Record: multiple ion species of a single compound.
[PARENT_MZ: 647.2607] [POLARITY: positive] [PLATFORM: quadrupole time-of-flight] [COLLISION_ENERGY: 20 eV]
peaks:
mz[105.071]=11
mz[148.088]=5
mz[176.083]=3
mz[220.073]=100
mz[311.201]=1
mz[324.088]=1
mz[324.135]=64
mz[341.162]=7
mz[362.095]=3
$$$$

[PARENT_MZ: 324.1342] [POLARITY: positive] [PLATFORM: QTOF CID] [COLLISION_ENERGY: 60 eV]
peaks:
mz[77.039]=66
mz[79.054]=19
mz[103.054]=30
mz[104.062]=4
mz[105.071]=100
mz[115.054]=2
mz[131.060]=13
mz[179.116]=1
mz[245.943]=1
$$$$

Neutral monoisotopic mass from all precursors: 323.1267 from 647.2607 as [2M+H]+; 323.1269 from 324.1342 as [M+H]+.
Formula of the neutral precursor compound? C18H17N3O3. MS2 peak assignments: from the [M+H]+ precursor, 131.060 C8H7N2+; 105.071 C8H9+; 103.054 C8H7+; 79.054 C6H7+; 77.039 C6H5+. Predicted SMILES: CC(NC(=O)Cn1c(-c2ccccc2)noc1=O)c1ccccc1.
